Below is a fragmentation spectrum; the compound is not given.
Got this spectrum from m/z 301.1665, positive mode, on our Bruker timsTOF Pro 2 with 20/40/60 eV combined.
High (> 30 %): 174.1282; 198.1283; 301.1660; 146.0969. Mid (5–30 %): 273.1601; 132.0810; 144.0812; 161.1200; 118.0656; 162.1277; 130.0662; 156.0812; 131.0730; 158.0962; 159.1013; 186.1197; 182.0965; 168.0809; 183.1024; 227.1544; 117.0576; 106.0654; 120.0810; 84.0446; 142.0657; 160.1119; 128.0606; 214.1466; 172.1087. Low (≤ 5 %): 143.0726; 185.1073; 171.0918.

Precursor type [M+H]+; M(neutral) = 301.1665 - 1.0073 = 300.1592 Da.
25 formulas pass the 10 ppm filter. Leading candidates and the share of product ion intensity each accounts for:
C13H21FN4O3 -1.8 ppm, 80%
C16H20N4O2 +2.0 ppm, 93%
C9H17FN10O +7.1 ppm, 91%
C13H24N4O2S -9.2 ppm, 75%
Rather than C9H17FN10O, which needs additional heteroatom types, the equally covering C16H20N4O2 is selected (+2.0 ppm, RDBE 9).
Interpretation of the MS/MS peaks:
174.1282 C12H16N+, loss of C4H5N3O2
162.1277 C11H16N+, loss of C5H5N3O2
161.1200 C11H15N+, loss of C5H6N3O2
146.0969 C10H12N+, loss of C6H9N3O2
144.0812 C10H10N+, loss of C6H11N3O2
132.0810 C9H10N+, loss of C7H11N3O2
118.0656 C8H8N+, loss of C8H13N3O2
Give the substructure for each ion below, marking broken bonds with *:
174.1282 *CN1CCCC(C)c2ccccc21
162.1277 *N1CCCC(C)c2ccccc21
161.1200 *N1CCCC(C)c2ccccc21
146.0969 *C1CCCN(*)c2ccccc21
Solution: 2-{4-[(5-methyl-2,3,4,5-tetrahydro-1H-1-benzazepin-1-yl)methyl]-1H-1,2,3-triazol-1-yl}acetic acid (C16H20N4O2), SMILES CC1CCCN(Cc2cn(CC(=O)O)nn2)c2ccccc21.
